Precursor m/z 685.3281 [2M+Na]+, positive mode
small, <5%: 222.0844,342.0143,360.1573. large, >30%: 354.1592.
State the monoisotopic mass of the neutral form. 331.1696
Write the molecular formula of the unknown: C18H22FN3O2
Molecular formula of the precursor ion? C36H44F2N6NaO4+
Annotate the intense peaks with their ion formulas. 354.1592 C18H22FN3NaO2+
Instrument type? Bruker timsTOF Pro 2
Collision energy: 40 eV
Collision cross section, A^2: 258.8
